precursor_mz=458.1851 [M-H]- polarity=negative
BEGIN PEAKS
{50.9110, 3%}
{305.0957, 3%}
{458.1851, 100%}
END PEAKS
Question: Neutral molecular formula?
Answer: C24H30ClN3O4
Question: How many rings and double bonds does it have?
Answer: 11
Question: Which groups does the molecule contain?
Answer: ester; amide; benzene ring; piperidine; aryl chloride
Question: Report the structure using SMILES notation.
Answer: CCOC(=O)c1c(C)[nH]c(C(=O)N2CCC(CC(=O)NCc3ccccc3Cl)CC2)c1C
Question: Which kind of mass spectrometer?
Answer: Orbitrap ID-X
Question: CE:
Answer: NCE 20%
